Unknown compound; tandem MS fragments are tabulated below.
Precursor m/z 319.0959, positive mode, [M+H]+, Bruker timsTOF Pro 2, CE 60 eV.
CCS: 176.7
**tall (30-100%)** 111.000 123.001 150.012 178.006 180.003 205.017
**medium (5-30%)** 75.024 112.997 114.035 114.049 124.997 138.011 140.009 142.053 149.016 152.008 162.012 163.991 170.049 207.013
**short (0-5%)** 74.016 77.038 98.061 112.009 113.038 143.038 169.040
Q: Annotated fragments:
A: 205.017 C10H6ClN2O+, 142.053 C9H6N2+, 111.000 C6H4Cl+
Q: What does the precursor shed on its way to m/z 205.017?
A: C5H10N2O
Q: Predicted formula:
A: C15H15ClN4O2
Q: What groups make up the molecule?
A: amide, lactam, benzene ring, pyrazole, aryl chloride
Q: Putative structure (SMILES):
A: O=C1CCC(CNC(=O)c2c[nH]nc2-c2cccc(Cl)c2)N1
